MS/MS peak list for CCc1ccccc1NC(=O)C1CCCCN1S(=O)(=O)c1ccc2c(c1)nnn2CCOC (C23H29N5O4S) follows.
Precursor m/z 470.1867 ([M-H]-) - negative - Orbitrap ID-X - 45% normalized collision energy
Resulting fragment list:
Major (30-100%): m/z 240.0449 [C9H10N3O3S-]
Moderate (5-30%): m/z 116.0502 [C8H6N-] / 144.0563 / 255.0559 [C9H11N4O3S-]
Minor (0-5%): m/z 63.9619 [O2S-] / 118.0407 [C6H4N3-] / 120.0814 [C8H10N-] / 148.0765 [C9H10NO-] / 212.0388
